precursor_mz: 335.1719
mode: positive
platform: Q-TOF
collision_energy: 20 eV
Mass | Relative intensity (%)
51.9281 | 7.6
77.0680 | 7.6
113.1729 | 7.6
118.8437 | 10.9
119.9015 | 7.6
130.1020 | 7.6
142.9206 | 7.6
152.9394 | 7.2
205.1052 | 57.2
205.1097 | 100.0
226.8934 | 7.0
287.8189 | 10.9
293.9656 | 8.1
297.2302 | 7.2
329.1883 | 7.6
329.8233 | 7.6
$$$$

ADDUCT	[M+H]+
CANDIDATE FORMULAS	C16H22N4O4 (+1.6 ppm), C11H23ClN8O2 (+4.1 ppm), C16H22F4N2O (-6.6 ppm), C13H26N4O4S (-8.5 ppm), C16H27FO4S (+9.6 ppm); 33 CHNOPSFCl formulas within 10 ppm
FORMULA	C16H22N4O4
FRAGMENTS	205.1097 C10H13N4O+
SMILES	CCC1Oc2cc(C(C)NC(=O)CNC(=O)CN)ccc2NC1=O
